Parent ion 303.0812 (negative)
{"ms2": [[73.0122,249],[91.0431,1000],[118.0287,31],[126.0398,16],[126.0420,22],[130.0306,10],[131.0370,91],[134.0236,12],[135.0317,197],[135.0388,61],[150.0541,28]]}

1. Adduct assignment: [M-H]-
2. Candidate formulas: C15H16N2O3S (+1.0 ppm), C12H14F2N2O5 (+4.6 ppm), C13H13FN6S (-7.1 ppm), C15H16F4S (-7.9 ppm); 60 CHNOPSFCl formulas within 10 ppm
3. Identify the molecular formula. C15H16N2O3S
4. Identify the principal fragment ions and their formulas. 135.0317 C7H5NO2-; 131.0370 C8H5NO-; 118.0287 C7H4NO-; 91.0431 C6H5N-
5. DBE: 9
6. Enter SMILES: COC(=O)c1ccc(NC(=O)CCc2csc(C)n2)cc1
7. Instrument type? Bruker timsTOF Pro 2
8. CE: 60 eV
9. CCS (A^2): 178.7
